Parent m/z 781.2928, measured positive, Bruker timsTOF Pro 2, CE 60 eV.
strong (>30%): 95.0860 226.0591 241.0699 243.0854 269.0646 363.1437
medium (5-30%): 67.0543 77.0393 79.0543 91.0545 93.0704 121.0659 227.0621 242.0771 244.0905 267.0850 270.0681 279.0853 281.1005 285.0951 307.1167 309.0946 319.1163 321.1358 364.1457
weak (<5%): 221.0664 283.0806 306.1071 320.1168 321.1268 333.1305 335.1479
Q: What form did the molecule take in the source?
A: [2M+H]+
Q: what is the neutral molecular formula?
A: C18H17F3N6O
Q: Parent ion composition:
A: C36H35F6N12O2+
Q: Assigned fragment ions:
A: 269.0646 C11H8F3N4O+; 243.0854 C10H10F3N4+; 241.0699 C10H8F3N4+; 226.0591 C10H7F3N3+; 95.0860 C7H11+; 93.0704 C7H9+; 91.0545 C7H7+; 79.0543 C6H7+
Q: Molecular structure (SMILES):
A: C#CCCC1(CCC(=O)Nc2cc(-c3n[nH]c(C)n3)cc(C(F)(F)F)c2)N=N1
